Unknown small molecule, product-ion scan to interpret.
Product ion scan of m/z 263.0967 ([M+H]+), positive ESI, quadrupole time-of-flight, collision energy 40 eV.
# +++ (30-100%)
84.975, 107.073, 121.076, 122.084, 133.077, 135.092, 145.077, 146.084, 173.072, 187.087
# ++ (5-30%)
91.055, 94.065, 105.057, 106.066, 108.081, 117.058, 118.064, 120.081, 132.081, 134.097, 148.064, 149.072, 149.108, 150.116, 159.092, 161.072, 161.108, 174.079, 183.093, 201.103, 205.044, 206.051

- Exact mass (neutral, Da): 262.0888
- Precursor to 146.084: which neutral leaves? C3H5N2OS
- What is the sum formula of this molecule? C12H14N4OS
- Which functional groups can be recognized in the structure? amide; aniline nitrogen; benzene ring
- Propose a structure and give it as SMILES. CCNc1cc(C)ccc1NC(=O)c1csnn1
